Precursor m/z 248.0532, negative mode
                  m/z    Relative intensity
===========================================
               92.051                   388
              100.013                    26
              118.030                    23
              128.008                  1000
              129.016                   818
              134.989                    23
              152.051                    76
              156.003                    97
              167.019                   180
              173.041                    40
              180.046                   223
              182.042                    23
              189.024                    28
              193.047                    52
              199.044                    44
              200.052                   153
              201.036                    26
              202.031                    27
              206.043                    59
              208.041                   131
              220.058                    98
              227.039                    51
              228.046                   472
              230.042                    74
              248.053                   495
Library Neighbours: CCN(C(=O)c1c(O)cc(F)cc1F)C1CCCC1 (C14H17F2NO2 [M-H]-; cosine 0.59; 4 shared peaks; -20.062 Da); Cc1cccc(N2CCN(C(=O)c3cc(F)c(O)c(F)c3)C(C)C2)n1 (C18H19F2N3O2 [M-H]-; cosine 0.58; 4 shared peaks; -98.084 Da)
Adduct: [M-H]-
Neutral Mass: 249.0601
Candidate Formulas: C13H9F2NO2 (+1.4 ppm), C7H11N3O7 (+3.1 ppm), C5H13F2N3O4S (+4.0 ppm), C9H16NO3PS (+6.5 ppm); 22 CHNOPSFCl formulas within 10 ppm
Formula: C13H9F2NO2
Neutral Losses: FH (hydrogen fluoride) to 228.046
Smiles: C#CCN(CC#C)C(=O)c1c(O)cc(F)cc1F
Instrument: Bruker timsTOF Pro 2
Collision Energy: 20 eV
Ccs: 151.8
